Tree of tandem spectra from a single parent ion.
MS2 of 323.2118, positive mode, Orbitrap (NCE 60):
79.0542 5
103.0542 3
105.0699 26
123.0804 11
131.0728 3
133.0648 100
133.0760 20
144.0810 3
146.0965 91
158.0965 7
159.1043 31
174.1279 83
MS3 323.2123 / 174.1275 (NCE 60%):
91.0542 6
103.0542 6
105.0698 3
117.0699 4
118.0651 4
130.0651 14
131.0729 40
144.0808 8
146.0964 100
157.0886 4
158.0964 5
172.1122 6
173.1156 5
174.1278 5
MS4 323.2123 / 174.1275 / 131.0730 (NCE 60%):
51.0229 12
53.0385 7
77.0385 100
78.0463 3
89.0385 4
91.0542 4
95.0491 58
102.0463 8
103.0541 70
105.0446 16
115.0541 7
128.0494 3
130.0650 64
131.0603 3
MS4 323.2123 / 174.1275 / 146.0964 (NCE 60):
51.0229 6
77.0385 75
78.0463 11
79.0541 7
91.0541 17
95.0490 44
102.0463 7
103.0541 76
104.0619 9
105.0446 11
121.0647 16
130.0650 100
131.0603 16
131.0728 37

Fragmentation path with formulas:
C21H27N2O+, minus C9H11NO gives C12H16N+, minus C3H7 gives C9H9N+
C21H27N2O+, minus C9H11NO gives C12H16N+, minus C2H4 gives C10H12N+
ADDUCT	[M+H]+
FORMULA	C21H26N2O
SMILES	Cc1ccc(C(=O)NCCc2ccc3c(c2)CCCN3C)cc1C
